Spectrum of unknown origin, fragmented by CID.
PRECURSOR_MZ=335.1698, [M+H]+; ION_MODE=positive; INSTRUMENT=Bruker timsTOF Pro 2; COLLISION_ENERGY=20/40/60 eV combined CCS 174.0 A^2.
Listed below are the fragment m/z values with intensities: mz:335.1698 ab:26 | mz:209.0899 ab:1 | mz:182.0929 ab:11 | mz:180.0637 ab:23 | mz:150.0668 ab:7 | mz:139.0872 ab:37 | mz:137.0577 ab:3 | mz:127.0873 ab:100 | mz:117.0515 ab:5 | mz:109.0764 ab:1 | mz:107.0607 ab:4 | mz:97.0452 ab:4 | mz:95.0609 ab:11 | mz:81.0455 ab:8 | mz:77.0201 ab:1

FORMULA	C14H21F3N4O2
SMILES	O=C(NCc1cnn(CCOC)c1)N1CCCC(C(F)(F)F)C1
